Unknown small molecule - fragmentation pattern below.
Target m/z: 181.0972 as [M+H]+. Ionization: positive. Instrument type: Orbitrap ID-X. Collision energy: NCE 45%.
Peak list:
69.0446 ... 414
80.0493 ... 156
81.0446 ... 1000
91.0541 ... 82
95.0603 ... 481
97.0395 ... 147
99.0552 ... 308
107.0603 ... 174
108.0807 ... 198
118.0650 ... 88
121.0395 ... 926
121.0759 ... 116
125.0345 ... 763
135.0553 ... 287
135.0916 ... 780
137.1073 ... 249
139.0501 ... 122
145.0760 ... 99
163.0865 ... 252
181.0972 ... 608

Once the [M+H]+ adduct is accounted for, M = 181.0972 - 1.0073 = 180.0899 Da.
C9H12N2O2 is the only composition matching at 5 ppm (delta +0.3 ppm, RDBE 5).
Assigned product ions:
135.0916 C8H11N2+, loss of formic acid (or H2O + CO) (CH2O2)
125.0345 C5H5N2O2+, loss of C4H8
121.0395 C6H5N2O+, loss of C3H8O
99.0552 C4H7N2O+, loss of C5H6O
95.0603 C5H7N2+, loss of C4H6O2
81.0446 C4H5N2+, loss of C5H8O2
69.0446 C3H5N2+, loss of C6H8O2
Identified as 5-methyl-4H,5H,6H,7H-pyrazolo[1,5-a]pyridine-3-carboxylic acid (C9H12N2O2); SMILES: CC1CCn2ncc(C(=O)O)c2C1
